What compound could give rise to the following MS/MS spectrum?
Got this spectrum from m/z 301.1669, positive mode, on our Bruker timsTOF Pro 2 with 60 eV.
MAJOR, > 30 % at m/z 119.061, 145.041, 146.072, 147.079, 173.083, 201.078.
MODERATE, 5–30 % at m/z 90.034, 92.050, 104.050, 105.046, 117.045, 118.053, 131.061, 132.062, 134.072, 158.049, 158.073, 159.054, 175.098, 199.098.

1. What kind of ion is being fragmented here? [M+H]+
2. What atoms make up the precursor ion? C16H21N4O2+
3. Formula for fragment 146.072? C8H8N3+
4. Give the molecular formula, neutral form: C16H20N4O2
5. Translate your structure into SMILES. CCC1OCCC1C(=O)Nc1ccc(-c2ncn(C)n2)cc1
